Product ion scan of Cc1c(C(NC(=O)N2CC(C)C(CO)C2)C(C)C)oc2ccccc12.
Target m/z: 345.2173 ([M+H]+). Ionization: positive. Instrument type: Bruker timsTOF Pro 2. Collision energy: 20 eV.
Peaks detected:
BEGIN PEAKS
mz[72.081]=4 C4H10N+,
mz[142.087]=49 C7H12NO2+,
mz[159.114]=7 C7H15N2O2+,
mz[187.113]=100 C13H15O+,
mz[213.160]=44 C11H21N2O2+,
mz[345.218]=2 C20H29N2O3+
END PEAKS
